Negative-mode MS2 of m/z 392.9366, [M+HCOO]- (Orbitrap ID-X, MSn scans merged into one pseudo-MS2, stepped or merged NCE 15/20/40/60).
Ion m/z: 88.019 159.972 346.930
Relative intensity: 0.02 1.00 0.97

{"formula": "C13H8Cl4N2O", "class": "Benzene and substituted derivatives / N-phenylureas", "smiles": "c1(Cl)cc(Cl)cc(NC(=O)Nc2cc(Cl)cc(Cl)c2)c1", "name": "1,3-bis(3,5-dichlorophenyl)urea"}
